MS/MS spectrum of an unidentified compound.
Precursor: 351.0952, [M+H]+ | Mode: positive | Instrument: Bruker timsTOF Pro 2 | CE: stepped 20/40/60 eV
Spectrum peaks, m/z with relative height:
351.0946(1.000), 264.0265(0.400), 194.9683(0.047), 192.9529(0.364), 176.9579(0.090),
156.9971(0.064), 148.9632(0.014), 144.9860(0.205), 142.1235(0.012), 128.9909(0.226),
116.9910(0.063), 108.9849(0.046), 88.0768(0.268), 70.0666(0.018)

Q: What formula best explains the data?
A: C14H20ClFN2O3S
Q: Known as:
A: 4-chloro-2-fluoro-N-[2-methyl-2-(morpholin-4-yl)propyl]benzene-1-sulfonamide
Q: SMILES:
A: c1(Cl)ccc(S(=O)(=O)NCC(C)(C)N2CCOCC2)c(F)c1
